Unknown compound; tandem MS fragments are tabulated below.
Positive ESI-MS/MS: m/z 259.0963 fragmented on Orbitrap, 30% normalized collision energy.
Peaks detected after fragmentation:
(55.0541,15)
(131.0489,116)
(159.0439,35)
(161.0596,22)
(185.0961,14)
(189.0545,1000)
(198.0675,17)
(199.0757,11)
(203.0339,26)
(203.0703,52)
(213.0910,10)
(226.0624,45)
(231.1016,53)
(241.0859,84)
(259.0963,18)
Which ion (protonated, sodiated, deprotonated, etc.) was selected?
[M+H]+
Give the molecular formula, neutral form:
C15H14O4
Ring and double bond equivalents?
9
Predicted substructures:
ketone; methoxy; benzene ring
Which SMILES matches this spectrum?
C=C(C)C(=O)Cc1c(OC)ccc2ccc(=O)oc12
Which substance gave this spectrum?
Murrayone
